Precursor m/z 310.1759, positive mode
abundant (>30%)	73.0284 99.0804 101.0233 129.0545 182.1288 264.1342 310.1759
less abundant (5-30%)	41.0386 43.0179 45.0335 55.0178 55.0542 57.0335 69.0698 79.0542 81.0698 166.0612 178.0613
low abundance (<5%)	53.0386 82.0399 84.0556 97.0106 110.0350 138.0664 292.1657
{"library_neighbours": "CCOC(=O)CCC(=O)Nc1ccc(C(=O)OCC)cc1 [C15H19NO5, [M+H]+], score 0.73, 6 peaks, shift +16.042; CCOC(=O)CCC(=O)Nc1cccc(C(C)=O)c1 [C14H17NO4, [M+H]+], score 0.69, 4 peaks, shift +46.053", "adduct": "[M+H]+", "candidate_formulas": "C13H25F2N3OS (-0.1 ppm), C15H23N3O4 (-0.8 ppm), C15H29ClFNS (-2.3 ppm), C16H24FN3S (+3.6 ppm), C12H24FN3O5 (-4.4 ppm); 9 CHNOPSFCl formulas within 5 ppm", "formula": "C15H23N3O4", "groups": "ester, amide, pyrazole", "smiles": "CCOC(=O)CCC(=O)Nc1cnn(CC2CCOCC2)c1", "instrument": "Orbitrap ID-X, MSn scans merged into one pseudo-MS2", "collision_energy": "NCE 20/30/40/60 merged"}
